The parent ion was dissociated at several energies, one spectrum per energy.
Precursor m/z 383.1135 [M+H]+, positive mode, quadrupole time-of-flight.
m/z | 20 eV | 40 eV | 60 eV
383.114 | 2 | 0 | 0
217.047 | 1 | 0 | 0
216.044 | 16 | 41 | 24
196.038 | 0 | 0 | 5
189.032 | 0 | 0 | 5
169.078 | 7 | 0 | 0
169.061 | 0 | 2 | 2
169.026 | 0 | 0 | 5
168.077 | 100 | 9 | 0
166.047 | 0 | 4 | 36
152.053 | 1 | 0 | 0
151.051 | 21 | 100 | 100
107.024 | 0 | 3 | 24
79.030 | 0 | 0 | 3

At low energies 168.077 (C7H10N3O2+) dominates the spectrum; 151.051 (C7H7N2O2+) does so at high energies.
What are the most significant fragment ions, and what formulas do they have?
216.044 C10H6F4N+; 168.077 C7H10N3O2+; 151.051 C7H7N2O2+; 107.024 C5H3N2O+
Which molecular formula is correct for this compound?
C17H14F4N4O2
Output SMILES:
O=C(NC(c1c[nH]c2cccc(F)c12)C(F)(F)F)c1cn2c(n1)COCC2
